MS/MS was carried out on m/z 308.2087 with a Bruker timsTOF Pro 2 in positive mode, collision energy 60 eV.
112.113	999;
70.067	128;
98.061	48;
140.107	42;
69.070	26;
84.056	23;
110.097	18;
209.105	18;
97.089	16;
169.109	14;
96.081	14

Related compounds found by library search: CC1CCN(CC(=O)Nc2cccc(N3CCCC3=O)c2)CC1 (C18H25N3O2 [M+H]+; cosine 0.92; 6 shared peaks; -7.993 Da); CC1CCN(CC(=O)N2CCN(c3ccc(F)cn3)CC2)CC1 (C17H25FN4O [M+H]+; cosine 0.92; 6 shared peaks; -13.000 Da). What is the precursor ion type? [M+H]+. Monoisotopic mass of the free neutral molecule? 307.2008. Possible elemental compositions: C15H25N5O2 (+1.9 ppm), C15H33NOS2 (+3.5 ppm), C13H24F3N5 (+9.9 ppm); 10 CHNOPSFCl formulas within 10 ppm. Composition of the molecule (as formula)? C15H25N5O2. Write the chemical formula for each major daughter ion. 140.107 C8H14NO+, 112.113 C7H14N+, 98.061 C5H8NO+, 70.067 C4H8N+. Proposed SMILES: CC1CCN(CC(=O)N2CCOC(c3nncn3C)C2)CC1.
